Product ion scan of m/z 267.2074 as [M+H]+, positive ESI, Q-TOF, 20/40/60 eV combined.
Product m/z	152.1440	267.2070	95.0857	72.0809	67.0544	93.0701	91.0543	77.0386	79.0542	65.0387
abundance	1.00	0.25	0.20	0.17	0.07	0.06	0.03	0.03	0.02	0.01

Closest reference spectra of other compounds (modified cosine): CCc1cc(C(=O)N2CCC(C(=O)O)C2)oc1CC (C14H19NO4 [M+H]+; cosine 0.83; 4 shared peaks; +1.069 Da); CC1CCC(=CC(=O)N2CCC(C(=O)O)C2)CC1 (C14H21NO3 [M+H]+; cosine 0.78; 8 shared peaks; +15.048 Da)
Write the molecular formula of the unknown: C15H26N2O2
Looking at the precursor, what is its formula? C15H27N2O2+
Identify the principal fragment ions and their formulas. 152.1440 C10H18N+; 95.0857 C7H11+; 93.0701 C7H9+; 72.0809 C4H10N+; 67.0544 C5H7+
Output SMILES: O=C(C(CC)NCC1CC=CCC1)N1CCOCC1
